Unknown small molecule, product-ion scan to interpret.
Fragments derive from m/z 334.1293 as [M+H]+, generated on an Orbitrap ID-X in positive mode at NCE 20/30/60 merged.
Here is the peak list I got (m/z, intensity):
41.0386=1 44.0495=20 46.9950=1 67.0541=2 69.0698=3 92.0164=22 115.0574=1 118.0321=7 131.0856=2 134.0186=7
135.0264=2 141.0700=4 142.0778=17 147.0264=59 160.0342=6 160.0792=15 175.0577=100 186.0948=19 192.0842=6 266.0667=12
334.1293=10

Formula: C18H23NOS2
Smiles: CC(Cc1csc2ccccc12)NC(=O)CSC1CCCC1
